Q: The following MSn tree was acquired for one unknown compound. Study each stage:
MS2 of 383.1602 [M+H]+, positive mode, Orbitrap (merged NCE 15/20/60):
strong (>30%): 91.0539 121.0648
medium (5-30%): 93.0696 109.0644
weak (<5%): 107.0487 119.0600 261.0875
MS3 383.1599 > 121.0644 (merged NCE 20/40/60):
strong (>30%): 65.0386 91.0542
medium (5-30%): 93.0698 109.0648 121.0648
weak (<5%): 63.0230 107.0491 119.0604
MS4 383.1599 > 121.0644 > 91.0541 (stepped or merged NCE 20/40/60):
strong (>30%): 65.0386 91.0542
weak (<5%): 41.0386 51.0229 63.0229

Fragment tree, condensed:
C21H23N2O5+ -(C13H14N2O4)-> C8H9O+ -(CH2O)-> C7H7+
Which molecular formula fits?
C21H22N2O5
Putative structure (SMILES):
COc1ccccc1CN(CC1CCCO1)C(=O)c1cccc2[nH]c(=O)oc12
